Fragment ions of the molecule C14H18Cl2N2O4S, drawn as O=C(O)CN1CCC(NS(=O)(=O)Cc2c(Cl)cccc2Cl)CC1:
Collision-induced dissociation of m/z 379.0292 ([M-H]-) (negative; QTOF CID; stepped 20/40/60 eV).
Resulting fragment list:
<pre>
{63.963, 3%} (O2S-)
{111.092, 3%} (C6H11N2-)
{154.006, 6%}
{157.098, 21%} (C7H13N2O2-)
{176.062, 10%} (C6H12N2O2S-)
{201.974, 70%} (C7H5ClNO2S-)
{237.951, 2%} (C7H6Cl2NO2S-)
{295.085, 9%}
{343.053, 11%} (C14H16ClN2O4S-)
{379.030, 100%} (C14H17Cl2N2O4S-)
</pre>
CCS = 179.8
